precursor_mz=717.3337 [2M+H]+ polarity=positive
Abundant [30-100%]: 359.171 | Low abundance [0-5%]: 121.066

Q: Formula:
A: C18H22N4O4
Q: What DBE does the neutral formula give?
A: 10
Q: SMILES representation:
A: COc1ccc(Cn2cc(C(=O)N3CCOC(CC(N)=O)C3)cn2)cc1
Q: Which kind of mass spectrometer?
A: Bruker timsTOF Pro 2
Q: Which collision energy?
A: 20 eV
Q: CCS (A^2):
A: 241.4
